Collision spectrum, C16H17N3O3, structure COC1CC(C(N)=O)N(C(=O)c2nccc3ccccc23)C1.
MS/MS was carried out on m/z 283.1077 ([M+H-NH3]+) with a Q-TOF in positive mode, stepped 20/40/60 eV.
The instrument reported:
major (> 30 %): [128.0499 255.1135]
moderate (5–30 %): [101.0386 156.0446]
minor (≤ 5 %): [77.0402]
Collision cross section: 157.3
